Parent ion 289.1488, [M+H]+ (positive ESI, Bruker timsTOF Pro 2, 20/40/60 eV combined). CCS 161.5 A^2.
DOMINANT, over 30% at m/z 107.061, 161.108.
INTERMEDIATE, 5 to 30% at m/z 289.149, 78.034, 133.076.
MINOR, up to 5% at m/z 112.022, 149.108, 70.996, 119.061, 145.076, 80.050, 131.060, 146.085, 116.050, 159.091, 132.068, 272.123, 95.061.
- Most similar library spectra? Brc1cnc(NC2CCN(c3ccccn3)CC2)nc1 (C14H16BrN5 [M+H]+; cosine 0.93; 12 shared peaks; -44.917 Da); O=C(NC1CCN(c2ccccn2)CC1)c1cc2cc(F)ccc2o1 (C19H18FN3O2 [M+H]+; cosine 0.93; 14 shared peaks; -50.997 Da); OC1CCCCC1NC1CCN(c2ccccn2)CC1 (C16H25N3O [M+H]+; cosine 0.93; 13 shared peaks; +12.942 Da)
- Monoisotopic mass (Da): 288.1409
- Which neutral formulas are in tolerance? C10H23F2N2O3P (+0.3 ppm), C16H26Cl2 (+1.3 ppm), C12H21FN4OS (-1.7 ppm), C15H20N4S (+2.3 ppm), C12H18F2N4O2 (+6.0 ppm); 18 CHNOPSFCl formulas within 10 ppm
- What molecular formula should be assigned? C15H20N4S
- Elemental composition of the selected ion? C15H21N4S+
- Interpreted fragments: 161.108 C10H13N2+; 149.108 C9H13N2+; 133.076 C8H9N2+; 112.022 C5H6NS+; 107.061 C6H7N2+; 78.034 C5H4N+
- Identify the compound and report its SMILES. Cc1nc(CNC2CCN(c3ccccn3)CC2)cs1
